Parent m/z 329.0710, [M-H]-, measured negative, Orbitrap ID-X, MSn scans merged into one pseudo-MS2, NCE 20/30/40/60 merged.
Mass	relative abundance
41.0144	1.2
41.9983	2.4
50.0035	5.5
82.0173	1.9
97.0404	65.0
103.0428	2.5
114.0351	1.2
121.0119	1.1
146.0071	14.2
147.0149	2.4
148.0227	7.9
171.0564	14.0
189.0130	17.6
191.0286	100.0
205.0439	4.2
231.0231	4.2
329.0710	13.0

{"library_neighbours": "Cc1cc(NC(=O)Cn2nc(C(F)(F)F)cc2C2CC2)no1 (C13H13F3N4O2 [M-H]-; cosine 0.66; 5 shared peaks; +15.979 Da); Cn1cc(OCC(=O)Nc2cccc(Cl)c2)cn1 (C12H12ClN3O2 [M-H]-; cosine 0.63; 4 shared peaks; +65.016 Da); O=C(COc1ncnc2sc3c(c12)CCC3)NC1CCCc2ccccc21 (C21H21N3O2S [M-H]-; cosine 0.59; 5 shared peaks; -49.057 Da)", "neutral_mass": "330.0787", "formula": "C15H14N4O3S", "precursor_ion": "C15H13N4O3S-", "groups": "amide; thiophene; pyrimidine", "smiles": "Cc1cc(NC(=O)Cn2cnc3sc4c(c3c2=O)CCC4)no1"}
